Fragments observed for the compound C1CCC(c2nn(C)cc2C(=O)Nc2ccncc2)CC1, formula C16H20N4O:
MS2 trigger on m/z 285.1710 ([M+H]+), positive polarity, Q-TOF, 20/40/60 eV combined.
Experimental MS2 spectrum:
191.119 100 C11H15N2O+
285.172 65 C16H21N4O+
173.108 42 C11H13N2+
123.056 28 C6H7N2O+
95.061 7 C5H7N2+
145.077 5 C9H9N2+
163.124 5 C10H15N2+
